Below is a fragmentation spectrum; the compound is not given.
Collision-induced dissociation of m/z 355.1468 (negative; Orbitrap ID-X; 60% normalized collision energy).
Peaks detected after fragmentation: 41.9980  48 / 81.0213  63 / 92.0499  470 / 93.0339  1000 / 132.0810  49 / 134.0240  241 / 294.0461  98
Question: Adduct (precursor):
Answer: [M-H]-
Question: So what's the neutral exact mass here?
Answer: 356.1536
Question: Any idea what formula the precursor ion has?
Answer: C20H20FN2O3-
Question: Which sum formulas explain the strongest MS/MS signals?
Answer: 93.0339 C6H5O-, 92.0499 C6H6N-, 81.0213 C4H3NO-, 41.9980 CNO-
Question: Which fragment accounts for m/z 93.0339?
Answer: C6H5O-
Question: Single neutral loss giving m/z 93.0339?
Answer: C14H15FN2O2
Question: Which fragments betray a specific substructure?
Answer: 41.9980 = cyanate
Question: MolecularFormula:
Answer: C20H21FN2O3
Question: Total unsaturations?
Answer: 11
Question: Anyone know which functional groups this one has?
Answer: amide; lactam; benzene ring; aryl fluoride
Question: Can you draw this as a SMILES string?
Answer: O=C(COc1ccccc1)NCC1CC(=O)N(Cc2ccc(F)cc2)C1
